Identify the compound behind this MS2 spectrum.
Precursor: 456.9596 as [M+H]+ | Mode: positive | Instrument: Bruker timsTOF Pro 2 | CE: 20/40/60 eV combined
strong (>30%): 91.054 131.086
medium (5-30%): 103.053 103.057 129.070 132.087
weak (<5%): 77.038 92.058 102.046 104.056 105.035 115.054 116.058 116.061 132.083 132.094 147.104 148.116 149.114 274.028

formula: C17H14BrClN2O4S
smiles: O=c1[nH]c2cc(Br)c(S(=O)(=O)NCC3(c4ccccc4)CC3)c(Cl)c2o1
